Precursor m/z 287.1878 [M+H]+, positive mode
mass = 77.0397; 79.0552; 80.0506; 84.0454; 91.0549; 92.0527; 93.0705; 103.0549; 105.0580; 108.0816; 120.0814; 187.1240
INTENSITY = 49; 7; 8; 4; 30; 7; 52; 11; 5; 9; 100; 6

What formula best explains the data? C16H22N4O
Assigned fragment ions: 120.0814 C8H10N+, 91.0549 C7H7+, 77.0397 C6H5+
Top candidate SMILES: COC1CC(c2ncc[nH]2)N(Cc2cc(C)cc(C)n2)C1
Instrument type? Bruker timsTOF Pro 2
Collision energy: 60 eV
Collision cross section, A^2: 165.9
